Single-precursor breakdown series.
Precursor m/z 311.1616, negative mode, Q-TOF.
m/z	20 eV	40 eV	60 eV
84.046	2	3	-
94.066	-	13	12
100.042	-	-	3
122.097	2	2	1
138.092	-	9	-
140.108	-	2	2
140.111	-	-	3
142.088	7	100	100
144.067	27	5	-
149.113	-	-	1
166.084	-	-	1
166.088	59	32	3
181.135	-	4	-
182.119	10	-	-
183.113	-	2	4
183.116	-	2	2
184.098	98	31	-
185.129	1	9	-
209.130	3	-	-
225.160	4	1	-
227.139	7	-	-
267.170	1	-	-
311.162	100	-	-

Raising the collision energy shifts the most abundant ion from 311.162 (C15H23N2O5-) to 142.088 (C7H12NO2-).
Adduct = [M-H]-
Fragments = 184.098 C9H14NO3-, 166.088 C9H12NO2-, 144.067 C6H10NO3-, 142.088 C7H12NO2-, 94.066 C6H8N-
Formula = C15H24N2O5
Smiles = CC(=O)NC(C(=O)N1CCOC(CC(=O)O)C1)C1CCCC1
